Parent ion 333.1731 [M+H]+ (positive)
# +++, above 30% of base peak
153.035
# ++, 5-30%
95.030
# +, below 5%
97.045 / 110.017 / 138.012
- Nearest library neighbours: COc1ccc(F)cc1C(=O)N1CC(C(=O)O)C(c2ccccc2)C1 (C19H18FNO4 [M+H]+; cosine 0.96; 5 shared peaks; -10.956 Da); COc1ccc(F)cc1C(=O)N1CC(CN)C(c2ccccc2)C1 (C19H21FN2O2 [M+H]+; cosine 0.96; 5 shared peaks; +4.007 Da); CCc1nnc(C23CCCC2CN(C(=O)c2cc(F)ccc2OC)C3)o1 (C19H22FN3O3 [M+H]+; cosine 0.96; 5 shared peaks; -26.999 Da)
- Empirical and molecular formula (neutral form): C17H21FN4O2
- Give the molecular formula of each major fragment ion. 153.035 C8H6FO2+; 95.030 C6H4F+
- Anyone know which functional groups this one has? amide; methoxy; benzene ring; piperidine; aryl fluoride
- 2D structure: CCn1cnnc1C1CCN(C(=O)c2cc(F)ccc2OC)CC1
- Exam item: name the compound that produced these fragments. 4-(4-ethyl-4H-1,2,4-triazol-3-yl)-1-(5-fluoro-2-methoxybenzoyl)piperidine
- Instrument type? Bruker timsTOF Pro 2
- CE: 40 eV
- CCS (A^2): 173.5
